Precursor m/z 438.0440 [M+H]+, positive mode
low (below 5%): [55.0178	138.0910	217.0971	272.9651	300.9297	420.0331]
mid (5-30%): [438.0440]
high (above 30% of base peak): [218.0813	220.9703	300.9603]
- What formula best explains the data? C19H17Cl2N3O3S
- Molecular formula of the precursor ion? C19H18Cl2N3O3S+
- Assign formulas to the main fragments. 300.9603 C11H7Cl2N2O2S+, 220.9703 C7H7Cl2N2S+, 218.0813 C12H12NO3+
- Rings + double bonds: 12
- Best-matching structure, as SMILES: CCOc1ccc(NC(=O)C2CC(=O)N=C(Nc3ccc(Cl)c(Cl)c3)S2)cc1
- Instrument: Orbitrap ID-X
- Energy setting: NCE 20%
